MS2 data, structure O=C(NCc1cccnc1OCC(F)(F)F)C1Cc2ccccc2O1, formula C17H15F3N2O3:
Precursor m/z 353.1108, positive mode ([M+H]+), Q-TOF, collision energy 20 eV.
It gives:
Big peaks (over 30%) | 190.0481 [C8H7F3NO+]; 353.1114 [C17H16F3N2O3+]
Mid-size peaks (5 to 30%) | 178.0483 [C7H7F3NO+]; 308.0904
Small peaks (up to 5%) | 119.0496 [C8H7O+]
Ion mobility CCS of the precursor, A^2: 173.9
